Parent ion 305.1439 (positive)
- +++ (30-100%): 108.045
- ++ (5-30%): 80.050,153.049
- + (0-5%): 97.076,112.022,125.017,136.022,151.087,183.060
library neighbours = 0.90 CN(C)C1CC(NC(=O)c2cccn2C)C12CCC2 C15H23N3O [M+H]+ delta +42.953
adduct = [M+H]+
formula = C15H20N4OS
fragments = 153.049 C7H9N2S+, 136.022 C7H6NS+, 125.017 C5H5N2S+, 108.045 C6H6NO+, 80.050 C5H6N+
smiles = CCn1cc(C2CSCCN2C(=O)c2c[nH]cc2C)cn1
instrument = Bruker timsTOF Pro 2
collision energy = 40 eV
ccs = 174.4
